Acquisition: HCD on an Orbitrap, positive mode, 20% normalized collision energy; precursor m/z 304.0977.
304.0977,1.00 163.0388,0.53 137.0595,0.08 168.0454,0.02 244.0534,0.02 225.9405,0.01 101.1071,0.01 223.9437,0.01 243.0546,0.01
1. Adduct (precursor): [M+H]+
2. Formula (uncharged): C16H14FNO4
3. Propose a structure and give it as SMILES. COc1cc(NC(=O)c2cccc3c2OCCO3)ccc1F
